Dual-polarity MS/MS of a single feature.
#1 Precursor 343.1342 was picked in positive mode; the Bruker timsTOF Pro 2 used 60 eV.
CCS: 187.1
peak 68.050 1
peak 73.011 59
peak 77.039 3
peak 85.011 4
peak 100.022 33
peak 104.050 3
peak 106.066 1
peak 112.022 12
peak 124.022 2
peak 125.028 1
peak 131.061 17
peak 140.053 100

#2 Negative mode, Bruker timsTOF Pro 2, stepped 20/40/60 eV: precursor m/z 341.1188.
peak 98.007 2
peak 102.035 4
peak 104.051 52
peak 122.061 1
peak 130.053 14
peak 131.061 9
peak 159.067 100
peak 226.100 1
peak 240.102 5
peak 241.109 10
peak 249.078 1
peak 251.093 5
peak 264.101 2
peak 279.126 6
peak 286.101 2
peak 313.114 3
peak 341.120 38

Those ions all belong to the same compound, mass 342.1269 from 343.1342 as [M+H]+; 342.1261 from 341.1188 as [M-H]-.
- Which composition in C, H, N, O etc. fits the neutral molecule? C16H18N6OS
- Annotated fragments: from the [M-H]- precursor, 159.067 C8H7N4-, 104.051 C7H6N-, 102.035 C7H4N-
- Canonical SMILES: Cc1cnc(C(C)(C)NC(=O)Cc2ccc(-n3cnnn3)cc2)s1
- Name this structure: N-[2-(5-methyl-1,3-thiazol-2-yl)propan-2-yl]-2-[4-(1H-1,2,3,4-tetrazol-1-yl)phenyl]acetamide
